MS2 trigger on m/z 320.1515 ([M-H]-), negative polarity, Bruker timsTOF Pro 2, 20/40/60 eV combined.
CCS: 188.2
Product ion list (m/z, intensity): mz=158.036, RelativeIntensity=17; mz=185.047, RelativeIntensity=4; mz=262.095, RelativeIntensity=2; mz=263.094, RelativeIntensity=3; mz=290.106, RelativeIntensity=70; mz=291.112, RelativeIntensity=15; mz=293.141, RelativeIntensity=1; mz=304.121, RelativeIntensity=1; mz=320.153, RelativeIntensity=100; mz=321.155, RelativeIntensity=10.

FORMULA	C18H19N5O
PRECURSOR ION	C18H18N5O-
FRAGMENTS	290.106 C16H12N5O-, 185.047 C9H5N4O-
GROUPS	amide; aniline nitrogen; benzene ring
SMILES	CCN(C)c1ccc(C(=O)Nc2cccc(-n3cnnc3)c2)cc1
